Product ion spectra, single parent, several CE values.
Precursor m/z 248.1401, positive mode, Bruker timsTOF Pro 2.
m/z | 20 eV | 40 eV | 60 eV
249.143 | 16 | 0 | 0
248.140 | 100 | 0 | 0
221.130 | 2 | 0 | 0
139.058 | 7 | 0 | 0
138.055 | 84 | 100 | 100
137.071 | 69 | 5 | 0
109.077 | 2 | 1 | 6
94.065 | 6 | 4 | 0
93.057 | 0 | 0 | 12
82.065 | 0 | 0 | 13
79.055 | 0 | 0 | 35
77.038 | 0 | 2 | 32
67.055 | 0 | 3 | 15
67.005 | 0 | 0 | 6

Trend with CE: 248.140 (C13H18N3O2+) dominant early, 138.055 (C7H8NO2+) dominant late.
adduct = [M+H]+
fragments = 138.055 C7H8NO2+, 137.071 C7H9N2O+, 93.057 C6H7N+, 82.065 C5H8N+, 79.055 C6H7+, 77.038 C6H5+, 67.055 C5H7+
formula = C13H17N3O2
smiles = CC(C)c1cc(C(=O)N2CCC(C)(C#N)C2)no1
